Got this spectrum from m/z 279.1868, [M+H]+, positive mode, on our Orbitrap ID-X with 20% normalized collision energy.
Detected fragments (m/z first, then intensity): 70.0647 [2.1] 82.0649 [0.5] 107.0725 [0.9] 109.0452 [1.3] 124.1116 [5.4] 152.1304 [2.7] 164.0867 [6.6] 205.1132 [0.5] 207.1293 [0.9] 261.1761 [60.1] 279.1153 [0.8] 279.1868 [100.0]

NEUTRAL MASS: 278.1794
PRECURSOR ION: C16H24FN2O+
FRAGMENTS: 261.1761 C16H22FN2+; 164.0867 C10H11FN+; 124.1116 C8H14N+
NEUTRAL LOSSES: H2O (water) to 261.1761
FORMULA: C16H23FN2O
RDBE: 6
GROUPS: alcohol, tertiary amine, benzene ring, piperazine, aryl fluoride
SMILES: OC(CN1CCN(Cc2ccccc2F)CC1)C1CC1
